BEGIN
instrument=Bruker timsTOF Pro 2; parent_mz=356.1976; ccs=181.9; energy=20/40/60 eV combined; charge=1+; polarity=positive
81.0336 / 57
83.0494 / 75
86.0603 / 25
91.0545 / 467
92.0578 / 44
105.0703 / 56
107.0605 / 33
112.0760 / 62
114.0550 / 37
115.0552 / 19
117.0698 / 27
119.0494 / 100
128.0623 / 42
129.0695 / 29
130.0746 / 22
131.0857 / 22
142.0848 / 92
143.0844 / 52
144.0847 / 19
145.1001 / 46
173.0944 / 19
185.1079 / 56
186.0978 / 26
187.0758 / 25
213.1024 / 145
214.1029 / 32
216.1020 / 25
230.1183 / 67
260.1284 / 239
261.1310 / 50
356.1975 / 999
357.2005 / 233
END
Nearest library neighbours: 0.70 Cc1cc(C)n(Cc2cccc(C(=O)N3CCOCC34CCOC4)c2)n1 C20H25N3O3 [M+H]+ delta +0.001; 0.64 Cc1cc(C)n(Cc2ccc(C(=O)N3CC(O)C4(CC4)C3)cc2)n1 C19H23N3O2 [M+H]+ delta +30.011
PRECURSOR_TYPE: [M+H]+
Identify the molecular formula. C20H25N3O3
Diagnostic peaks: 91.0545 = benzyl/tropylium
What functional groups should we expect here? amide, benzene ring, morpholine, pyrazole
Which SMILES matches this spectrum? Cc1cc(C)n(Cc2ccc(C(=O)N3CCOCC34CCOC4)cc2)n1
